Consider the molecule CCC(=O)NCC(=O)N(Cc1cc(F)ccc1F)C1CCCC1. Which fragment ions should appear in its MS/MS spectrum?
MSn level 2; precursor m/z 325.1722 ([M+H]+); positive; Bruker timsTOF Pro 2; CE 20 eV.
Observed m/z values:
212.125  100
114.055  16
144.062  13
127.036  8
86.060  7
269.146  5
201.084  3
CCS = 175.1
